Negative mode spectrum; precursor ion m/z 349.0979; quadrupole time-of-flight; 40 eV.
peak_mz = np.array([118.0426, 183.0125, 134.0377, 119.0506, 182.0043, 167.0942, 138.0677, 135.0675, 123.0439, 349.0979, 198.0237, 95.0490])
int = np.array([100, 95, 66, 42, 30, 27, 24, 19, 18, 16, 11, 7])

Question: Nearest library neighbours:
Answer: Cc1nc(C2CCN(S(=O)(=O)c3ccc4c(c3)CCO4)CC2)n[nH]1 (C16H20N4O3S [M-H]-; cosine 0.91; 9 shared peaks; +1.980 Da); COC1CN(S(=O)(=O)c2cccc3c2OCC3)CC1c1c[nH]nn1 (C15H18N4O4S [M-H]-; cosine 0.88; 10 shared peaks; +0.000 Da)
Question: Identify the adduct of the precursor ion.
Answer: [M-H]-
Question: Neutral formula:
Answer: C15H18N4O4S
Question: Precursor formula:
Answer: C15H17N4O4S-
Question: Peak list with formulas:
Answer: 198.0237 C8H8NO3S-, 183.0125 C8H7O3S-, 182.0043 C6H4N3O2S-, 167.0942 C7H11N4O-, 138.0677 C6H8N3O-, 135.0675 C6H7N4-, 119.0506 C8H7O-, 118.0426 C6H4N3-
Question: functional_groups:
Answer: methoxy, sulfonamide, benzene ring, pyrrolidine
Question: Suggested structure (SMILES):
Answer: S(=O)(=O)(c1ccc2c(c1)CCO2)N1CC(OC)C(c2c[nH]nn2)C1
